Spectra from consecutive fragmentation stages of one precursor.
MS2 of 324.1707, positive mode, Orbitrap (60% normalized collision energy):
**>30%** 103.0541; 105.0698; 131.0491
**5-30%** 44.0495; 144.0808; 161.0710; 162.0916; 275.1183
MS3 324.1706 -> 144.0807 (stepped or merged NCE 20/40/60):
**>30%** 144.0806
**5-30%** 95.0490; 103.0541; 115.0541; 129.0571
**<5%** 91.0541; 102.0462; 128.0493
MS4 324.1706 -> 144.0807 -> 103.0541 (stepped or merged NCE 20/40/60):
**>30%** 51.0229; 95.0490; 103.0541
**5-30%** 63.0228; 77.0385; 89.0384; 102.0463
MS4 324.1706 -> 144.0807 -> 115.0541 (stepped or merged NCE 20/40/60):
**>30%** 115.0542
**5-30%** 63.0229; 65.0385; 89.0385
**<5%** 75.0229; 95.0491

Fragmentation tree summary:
C19H22N3O2+ -(C9H12N2O2)-> C10H10N+ -(C2H3N)-> C8H7+
C19H22N3O2+ -(C9H12N2O2)-> C10H10N+ -(CH3N)-> C9H7+
- What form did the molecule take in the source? [M+H]+
- Which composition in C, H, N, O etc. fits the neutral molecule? C19H21N3O2
- Tentative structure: CNCCc1ccccc1C(=O)Nc1ccc2c(c1)CCC(=O)N2
